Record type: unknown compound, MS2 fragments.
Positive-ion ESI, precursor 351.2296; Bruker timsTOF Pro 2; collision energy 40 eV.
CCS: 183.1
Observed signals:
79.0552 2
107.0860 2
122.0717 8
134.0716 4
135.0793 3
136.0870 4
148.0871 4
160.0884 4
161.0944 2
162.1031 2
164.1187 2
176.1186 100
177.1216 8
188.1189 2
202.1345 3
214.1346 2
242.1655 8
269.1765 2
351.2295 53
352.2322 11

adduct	[M+H]+
neutral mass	350.2219
precursor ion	C20H27N6+
fragments	242.1655 C15H20N3+, 176.1186 C10H14N3+, 160.0884 C9H10N3+, 148.0871 C8H10N3+, 136.0870 C7H10N3+, 135.0793 C7H9N3+, 134.0716 C7H8N3+, 122.0717 C6H8N3+
formula	C20H26N6
rdbe	11
groups	aniline nitrogen, piperidine, pyrimidine
smiles	c1nnc(C2CCCN(c3nc(C4CC4)nc4c3CCC4)C2)n1C1CC1
